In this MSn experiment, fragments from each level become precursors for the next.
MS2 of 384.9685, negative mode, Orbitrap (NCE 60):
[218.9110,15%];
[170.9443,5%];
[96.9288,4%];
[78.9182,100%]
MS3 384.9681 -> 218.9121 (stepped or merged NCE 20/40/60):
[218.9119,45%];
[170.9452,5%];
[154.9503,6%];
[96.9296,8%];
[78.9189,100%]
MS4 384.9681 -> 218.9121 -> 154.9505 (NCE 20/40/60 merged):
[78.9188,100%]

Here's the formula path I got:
C14H14BrN2O2S2- -(C8H10N2S)-> C6H4BrO2S- -(O2S)-> C6H4Br-
1. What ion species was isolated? [M-H]-
2. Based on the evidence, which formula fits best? C14H15BrN2O2S2
3. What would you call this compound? 4-bromo-N'-[2-methyl-1-(2-thienyl)propylidene]benzenesulfonohydrazide
4. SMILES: CC(C)C(=NNS(=O)(=O)c1ccc(Br)cc1)c1cccs1
